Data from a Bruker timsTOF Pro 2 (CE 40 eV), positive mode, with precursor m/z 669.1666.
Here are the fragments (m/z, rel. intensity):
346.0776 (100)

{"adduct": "[2M+Na]+", "neutral_mass": "323.0882", "formula": "C15H12F3N3O2"}
